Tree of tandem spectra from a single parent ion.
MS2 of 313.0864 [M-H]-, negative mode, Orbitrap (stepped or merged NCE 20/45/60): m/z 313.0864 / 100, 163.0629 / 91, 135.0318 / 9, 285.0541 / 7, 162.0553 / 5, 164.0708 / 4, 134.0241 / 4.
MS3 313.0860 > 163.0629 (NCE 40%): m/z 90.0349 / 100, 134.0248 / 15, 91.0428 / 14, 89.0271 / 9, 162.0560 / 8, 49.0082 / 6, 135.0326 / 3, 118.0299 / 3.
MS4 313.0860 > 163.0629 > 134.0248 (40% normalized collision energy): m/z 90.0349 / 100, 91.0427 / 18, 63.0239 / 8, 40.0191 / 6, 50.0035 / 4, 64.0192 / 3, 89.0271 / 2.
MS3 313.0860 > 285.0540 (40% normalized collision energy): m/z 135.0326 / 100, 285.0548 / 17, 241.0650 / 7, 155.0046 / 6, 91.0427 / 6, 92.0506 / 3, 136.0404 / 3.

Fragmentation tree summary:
C13H17N2O5S- -(C4H8NO3S)-> C9H9NO2- -(C2H5)-> C7H4NO2-
C13H17N2O5S- -(C2H4)-> C11H13N2O5S-
- Composition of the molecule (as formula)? C13H18N2O5S
- SMILES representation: N(c1ccc(C(=O)OCC)cc1)S(=O)(=O)N1CCOCC1
